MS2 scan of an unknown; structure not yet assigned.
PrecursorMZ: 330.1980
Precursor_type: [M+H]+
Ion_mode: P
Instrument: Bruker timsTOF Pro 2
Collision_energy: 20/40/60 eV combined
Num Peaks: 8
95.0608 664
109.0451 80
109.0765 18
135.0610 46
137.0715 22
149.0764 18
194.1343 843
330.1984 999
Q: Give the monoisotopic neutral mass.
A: 329.1903
Q: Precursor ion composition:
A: C19H25FN3O+
Q: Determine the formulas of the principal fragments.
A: 194.1343 C12H17FN+; 109.0451 C7H6F+; 95.0608 C5H7N2+
Q: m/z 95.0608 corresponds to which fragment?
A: C5H7N2+
Q: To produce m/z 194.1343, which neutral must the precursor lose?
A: C7H8N2O
Q: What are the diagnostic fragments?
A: 109.0451 = fluorobenzyl
Q: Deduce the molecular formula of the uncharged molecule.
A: C19H24FN3O
Q: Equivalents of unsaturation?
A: 9
Q: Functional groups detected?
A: amide, benzene ring, piperidine, pyrazole, aryl fluoride
Q: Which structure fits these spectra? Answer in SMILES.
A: C(CC(=O)N1CCC(Cc2cccc(F)c2)CC1)c1cnn(C)c1
Q: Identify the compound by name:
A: 1-{4-[(3-fluorophenyl)methyl]piperidin-1-yl}-3-(1-methyl-1H-pyrazol-4-yl)propan-1-one
